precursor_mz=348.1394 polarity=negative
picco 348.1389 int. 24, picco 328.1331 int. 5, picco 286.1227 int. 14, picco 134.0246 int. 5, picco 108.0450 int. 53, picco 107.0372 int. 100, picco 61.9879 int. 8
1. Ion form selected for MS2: [M-H]-
2. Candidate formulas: C13H26ClF2NO5 (-0.2 ppm), C22H20FNO2 (-3.2 ppm), C12H24ClN7OS (+4.4 ppm), C11H25F2N3O5S (-4.6 ppm), C11H24N7O2PS (+4.9 ppm); 30 CHNOPSFCl formulas within 5 ppm
3. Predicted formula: C22H20FNO2
4. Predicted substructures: amide; phenol; benzene ring; aryl fluoride
5. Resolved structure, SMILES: O=C(CCCc1ccc(-c2ccccc2F)cc1)Nc1ccc(O)cc1
6. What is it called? CMPD1
7. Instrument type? Orbitrap ID-X
8. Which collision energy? NCE 45
